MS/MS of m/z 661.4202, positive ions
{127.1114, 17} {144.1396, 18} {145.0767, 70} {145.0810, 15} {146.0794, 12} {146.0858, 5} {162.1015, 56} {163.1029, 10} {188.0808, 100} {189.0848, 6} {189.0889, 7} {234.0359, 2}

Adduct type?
[2M+H]+
Give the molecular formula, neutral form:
C18H26N4O2
PRECURSOR_FORMULA:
C36H53N8O4+
Formula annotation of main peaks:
188.0808 C10H10N3O+, 162.1015 C9H12N3+, 145.0767 C9H9N2+, 144.1396 C8H18NO+, 127.1114 C8H15O+
Candidate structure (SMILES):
Cc1cccc2[nH]c(CNC(=O)NCCCC3CCCCO3)nc12
Which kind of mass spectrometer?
Bruker timsTOF Pro 2
Which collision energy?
60 eV
Collision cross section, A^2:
262.0
